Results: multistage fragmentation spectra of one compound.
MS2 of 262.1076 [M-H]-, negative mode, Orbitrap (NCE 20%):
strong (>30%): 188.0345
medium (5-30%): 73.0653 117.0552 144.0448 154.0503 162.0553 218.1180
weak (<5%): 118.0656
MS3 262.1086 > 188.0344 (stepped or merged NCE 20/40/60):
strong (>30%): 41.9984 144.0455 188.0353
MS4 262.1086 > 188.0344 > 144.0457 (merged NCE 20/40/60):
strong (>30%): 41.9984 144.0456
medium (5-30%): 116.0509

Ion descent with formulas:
C14H16NO4- -(C4H10O)-> C10H6NO3- -(CO2)-> C9H6NO-
Neutral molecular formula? C14H17NO4
Suggested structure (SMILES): CC(C)(C)OC(=O)N1CCc2cccc(C(=O)O)c21
